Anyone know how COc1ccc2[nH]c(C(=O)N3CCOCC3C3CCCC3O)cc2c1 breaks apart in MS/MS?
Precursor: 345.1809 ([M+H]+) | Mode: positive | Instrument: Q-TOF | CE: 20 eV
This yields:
86.061 : 47 "C4H8NO+", 130.050 : 71, 148.077 : 22 "C9H10NO+", 154.123 : 632 "C9H16NO+", 172.133 : 541 "C9H18NO2+", 174.055 : 503 "C10H8NO2+", 180.104 : 21 "C10H14NO2+", 198.113 : 72 "C10H16NO3+", 217.097 : 65 "C12H13N2O2+", 259.108 : 106 "C14H15N2O3+", 327.171 : 999 "C19H23N2O3+", 345.181 : 770 "C19H25N2O4+"
